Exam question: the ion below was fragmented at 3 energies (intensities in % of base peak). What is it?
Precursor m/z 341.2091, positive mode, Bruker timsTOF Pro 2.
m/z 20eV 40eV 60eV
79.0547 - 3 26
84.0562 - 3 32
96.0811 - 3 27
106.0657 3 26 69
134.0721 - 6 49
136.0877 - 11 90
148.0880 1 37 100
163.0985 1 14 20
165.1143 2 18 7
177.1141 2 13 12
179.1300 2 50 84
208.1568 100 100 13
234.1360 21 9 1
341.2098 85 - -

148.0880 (C8H10N3+) becomes the base peak at high energy, while 208.1568 (C10H18N5+) holds that role at low energy.
ADDUCT: [M+H]+
FRAGMENTS: 234.1360 C11H16N5O+; 208.1568 C10H18N5+; 179.1300 C9H15N4+; 177.1141 C9H13N4+; 165.1143 C8H13N4+; 163.0985 C8H11N4+; 148.0880 C8H10N3+; 136.0877 C7H10N3+
FORMULA: C18H24N6O
SMILES: Cc1nnc(C2CN(C)CC23CN(C(=O)c2[nH]ccc2C2CC2)C3)[nH]1
NAME: 2-(3-cyclopropyl-1H-pyrrole-2-carbonyl)-6-methyl-8-(5-methyl-4H-1,2,4-triazol-3-yl)-2,6-diazaspiro[3.4]octane
